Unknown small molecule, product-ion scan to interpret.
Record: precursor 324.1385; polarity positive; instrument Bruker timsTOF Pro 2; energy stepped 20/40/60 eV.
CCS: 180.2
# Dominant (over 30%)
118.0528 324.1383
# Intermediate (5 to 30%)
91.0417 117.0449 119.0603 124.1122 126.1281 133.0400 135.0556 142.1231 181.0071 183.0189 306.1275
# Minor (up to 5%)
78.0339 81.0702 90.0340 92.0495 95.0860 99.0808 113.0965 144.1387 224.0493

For [M+H]+ the neutral molecule weighs 324.1385 - 1.0073 = 323.1312.
Exam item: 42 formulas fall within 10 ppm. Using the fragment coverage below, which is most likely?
C13H15F2N7O +1.9 ppm, 89%
C15H21N3O3S +2.7 ppm, 97%
C9H22N7O2PS +5.9 ppm, 75%
C12H17N7O4 -9.2 ppm, 84%
C15H18FN3O4 +9.6 ppm, 84%
The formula C15H21N3O3S best accounts for the observed fragments, at +2.7 ppm and RDBE 7.
Candidate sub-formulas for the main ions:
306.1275 C15H20N3O2S+, loss of water (H2O)
181.0071 C7H5N2O2S+, loss of C8H17NO
142.1231 C8H16NO+, loss of C7H6N2O2S
126.1281 C8H16N+, loss of C7H6N2O3S
124.1122 C8H14N+, loss of C7H8N2O3S
119.0603 C7H7N2+, loss of C8H15NO3S
118.0528 C7H6N2+, loss of C8H16NO3S
117.0449 C7H5N2+, loss of C8H17NO3S
113.0965 C7H13O+, loss of C8H9N3O2S
Candidate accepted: CC1(C)CC(O)CCN(S(=O)(=O)c2c[nH]c3ncccc23)C1, C15H21N3O3S.
